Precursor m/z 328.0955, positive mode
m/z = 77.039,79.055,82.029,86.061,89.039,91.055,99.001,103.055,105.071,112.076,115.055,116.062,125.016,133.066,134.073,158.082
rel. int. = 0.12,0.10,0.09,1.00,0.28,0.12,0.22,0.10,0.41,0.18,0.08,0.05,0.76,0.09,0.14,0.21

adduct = [M+H]+
candidate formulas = C15H18ClNO5 (+2.7 ppm), C12H23FNO2PS2 (-2.9 ppm), C12H15FN5O3P (-4.4 ppm), C13H14FN3O6 (+4.8 ppm), C15H19Cl2N3O (-7.0 ppm); 65 CHNOPSFCl formulas within 10 ppm
formula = C15H18ClNO5
fragments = 158.082 C7H12NO3+, 125.016 C7H6Cl+, 112.076 C6H10NO+, 105.071 C8H9+, 99.001 C5H4Cl+, 89.039 C7H5+, 86.061 C4H8NO+, 77.039 C6H5+
smiles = Cc1ccc(Cl)c(OC(C)C(=O)N2CCOC(C(=O)O)C2)c1
instrument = Bruker timsTOF Pro 2
collision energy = 60 eV
ccs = 170.8
